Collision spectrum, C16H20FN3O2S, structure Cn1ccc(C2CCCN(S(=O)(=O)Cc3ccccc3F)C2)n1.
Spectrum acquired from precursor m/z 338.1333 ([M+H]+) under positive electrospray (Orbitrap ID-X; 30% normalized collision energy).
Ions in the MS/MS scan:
Small peaks (0-5%) at m/z 151.032 / 151.087 / 161.095 / 165.048 / 178.103 / 205.114 / 206.096 / 219.058 / 254.165 / 279.096.
Mid-size peaks (5-30%) at m/z 95.060 [C5H7N2+] / 212.085 [C9H14N3OS+] / 265.079 / 338.134 [C16H21FN3O2S+].
Big peaks (30-100%) at m/z 109.045 [C7H6F+] / 164.118 [C9H14N3+] / 194.075 [C9H12N3S+] / 274.172 / 307.090 [C15H16FN2O2S+].
